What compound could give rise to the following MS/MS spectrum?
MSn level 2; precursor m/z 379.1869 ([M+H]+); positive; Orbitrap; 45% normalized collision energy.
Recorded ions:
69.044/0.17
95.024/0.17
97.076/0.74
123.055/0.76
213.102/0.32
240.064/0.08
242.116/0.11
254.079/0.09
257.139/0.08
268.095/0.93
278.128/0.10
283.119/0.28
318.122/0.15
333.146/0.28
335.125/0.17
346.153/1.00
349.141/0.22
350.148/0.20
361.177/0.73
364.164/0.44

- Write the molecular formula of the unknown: C20H22N6O2
- Structure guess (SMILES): CCn1nccc1C(=O)Nc1cc(-c2cc3c(OC)cccc3n2CC)[nH]n1
